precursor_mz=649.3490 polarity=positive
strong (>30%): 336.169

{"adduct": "[2M+Na]+", "formula": "C18H23N3O2", "instrument": "Bruker timsTOF Pro 2", "collision_energy": "20/40/60 eV combined", "ccs": "257.6"}
